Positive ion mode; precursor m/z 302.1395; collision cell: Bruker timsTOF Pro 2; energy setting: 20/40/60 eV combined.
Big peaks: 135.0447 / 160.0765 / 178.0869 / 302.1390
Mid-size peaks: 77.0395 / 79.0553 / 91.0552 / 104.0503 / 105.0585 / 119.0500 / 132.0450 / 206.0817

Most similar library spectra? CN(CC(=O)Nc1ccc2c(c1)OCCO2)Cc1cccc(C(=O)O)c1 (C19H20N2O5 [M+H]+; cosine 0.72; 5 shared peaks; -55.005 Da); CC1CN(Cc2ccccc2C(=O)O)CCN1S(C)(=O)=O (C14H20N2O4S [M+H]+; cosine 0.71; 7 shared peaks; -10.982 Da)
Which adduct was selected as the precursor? [M+H]+
Candidate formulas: C17H19NO4 (+2.7 ppm), C12H20ClN5O2 (+5.5 ppm), C7H21Cl2N9 (+8.4 ppm), C8H18F3N7S (+8.5 ppm); 31 CHNOPSFCl formulas within 10 ppm
Chemical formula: C17H19NO4
Give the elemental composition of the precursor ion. C17H20NO4+
Which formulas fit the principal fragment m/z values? 178.0869 C10H12NO2+; 160.0765 C10H10NO+; 135.0447 C8H7O2+; 132.0450 C8H6NO+; 105.0585 C7H7N+; 104.0503 C7H6N+; 91.0552 C7H7+; 77.0395 C6H5+
Diagnostic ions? 91.0552 = benzyl/tropylium; 77.0395 = phenyl
Give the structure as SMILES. Cc1ccc(C2COCCN2Cc2ccccc2C(=O)O)o1
